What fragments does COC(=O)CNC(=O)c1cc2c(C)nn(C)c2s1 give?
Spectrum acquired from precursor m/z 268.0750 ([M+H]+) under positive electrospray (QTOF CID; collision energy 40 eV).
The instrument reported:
         mz rel_int (%)  assignment
    107.061          16
    110.006          24
    112.022          18
    118.053          15
    119.061          26
    124.022          18
    134.007          12     C7H4NS+
    135.015          44     C7H5NS+
    136.022          25     C7H6NS+
    137.017          20    C6H5N2S+
    138.025          13    C6H6N2S+
    151.033          64    C7H7N2S+
    152.041         100    C7H8N2S+
    162.001          10    C8H4NOS+
    163.009          10    C8H5NOS+
    165.012          17   C7H5N2OS+
    167.028          18   C7H7N2OS+
    179.028          87   C8H7N2OS+
    191.028          30   C9H7N2OS+
    208.055          66  C9H10N3OS+
CCS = 162.6
